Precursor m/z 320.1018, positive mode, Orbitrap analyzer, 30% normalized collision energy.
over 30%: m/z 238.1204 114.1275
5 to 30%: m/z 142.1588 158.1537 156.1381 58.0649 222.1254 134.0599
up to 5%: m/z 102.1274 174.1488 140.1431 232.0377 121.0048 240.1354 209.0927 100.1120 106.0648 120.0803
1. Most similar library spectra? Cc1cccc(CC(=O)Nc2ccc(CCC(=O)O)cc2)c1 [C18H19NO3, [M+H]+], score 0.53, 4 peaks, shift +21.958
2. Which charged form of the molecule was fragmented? [M+H]+
3. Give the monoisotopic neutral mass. 319.0950
4. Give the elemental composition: C9H23NO7P2
5. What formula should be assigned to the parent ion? C9H24NO7P2+
6. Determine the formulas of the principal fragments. 238.1204 C9H21NO4P+; 142.1588 C9H20N+; 114.1275 C7H16N+
7. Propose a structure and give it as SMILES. CCCCCN(C)CCC(O)(P(=O)(O)O)P(=O)(O)O
8. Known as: Ibandronic Acid
